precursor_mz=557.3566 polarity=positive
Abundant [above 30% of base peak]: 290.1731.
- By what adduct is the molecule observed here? [2M+Na]+
- Which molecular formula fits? C15H25NO3
- MS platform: Bruker timsTOF Pro 2
- Which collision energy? stepped 20/40/60 eV
- CCS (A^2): 239.5
